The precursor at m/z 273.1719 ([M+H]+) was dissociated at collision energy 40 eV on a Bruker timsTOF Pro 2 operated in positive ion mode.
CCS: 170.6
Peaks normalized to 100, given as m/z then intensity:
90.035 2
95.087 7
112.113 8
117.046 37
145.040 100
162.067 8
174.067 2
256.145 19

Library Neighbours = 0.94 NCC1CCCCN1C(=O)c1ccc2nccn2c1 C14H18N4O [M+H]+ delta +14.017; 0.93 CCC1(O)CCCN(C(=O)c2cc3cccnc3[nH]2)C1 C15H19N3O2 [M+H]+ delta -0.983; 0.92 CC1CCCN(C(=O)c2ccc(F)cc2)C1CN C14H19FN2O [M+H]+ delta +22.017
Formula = C15H20N4O
Neutral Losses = H3N (ammonia) to 256.145
Name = 1-(1-{imidazo[1,2-a]pyridine-6-carbonyl}-3-methylpiperidin-2-yl)methanamine
Smiles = CC1CCCN(C(=O)c2ccc3nccn3c2)C1CN
